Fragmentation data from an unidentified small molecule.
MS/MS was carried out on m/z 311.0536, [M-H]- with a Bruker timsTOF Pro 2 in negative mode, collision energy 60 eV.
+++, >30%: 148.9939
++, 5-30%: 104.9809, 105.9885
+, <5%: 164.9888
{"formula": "C13H16N2O3S2", "groups": "sulfonamide, benzene ring, pyrrolidine, thiazole", "smiles": "CC1(C)CCCN1S(=O)(=O)c1ccc2[nH]c(=O)sc2c1", "name": "6-[(2,2-dimethylpyrrolidin-1-yl)sulfonyl]-2,3-dihydro-1,3-benzothiazol-2-one"}
